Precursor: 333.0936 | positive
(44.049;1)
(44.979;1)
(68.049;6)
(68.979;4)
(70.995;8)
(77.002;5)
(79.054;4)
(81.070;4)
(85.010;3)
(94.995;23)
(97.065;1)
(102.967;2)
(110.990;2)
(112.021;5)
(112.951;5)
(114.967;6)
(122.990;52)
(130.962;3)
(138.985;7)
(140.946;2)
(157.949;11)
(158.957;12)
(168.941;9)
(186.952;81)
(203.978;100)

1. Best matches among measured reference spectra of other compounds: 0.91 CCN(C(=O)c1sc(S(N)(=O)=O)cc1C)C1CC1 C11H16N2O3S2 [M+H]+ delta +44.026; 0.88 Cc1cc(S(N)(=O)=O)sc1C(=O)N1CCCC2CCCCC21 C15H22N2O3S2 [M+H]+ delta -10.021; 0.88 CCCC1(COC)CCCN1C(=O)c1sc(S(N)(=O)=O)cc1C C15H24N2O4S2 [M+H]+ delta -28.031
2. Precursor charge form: [M+H]+
3. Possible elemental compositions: C13H20N2O4S2 (-0.4 ppm), C9H16F3N4O4P (+0.6 ppm), C14H13FN6OS (+2.3 ppm), C14H16N6S2 (-4.4 ppm); 41 CHNOPSFCl formulas within 5 ppm
4. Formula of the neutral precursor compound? C13H20N2O4S2
5. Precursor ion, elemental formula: C13H21N2O4S2+
6. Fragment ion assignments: 203.978 C6H6NO3S2+; 186.952 C6H3O3S2+; 158.957 C5H3O2S2+; 122.990 C6H3OS+; 94.995 C5H3S+
7. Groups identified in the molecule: amide, sulfonamide, thiophene
8. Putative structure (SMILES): Cc1cc(S(N)(=O)=O)sc1C(=O)N(C)CC1CCCOC1
9. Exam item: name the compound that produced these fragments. N,3-dimethyl-N-[(oxan-3-yl)methyl]-5-sulfamoylthiophene-2-carboxamide
10. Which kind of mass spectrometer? Orbitrap ID-X
11. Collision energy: NCE 60
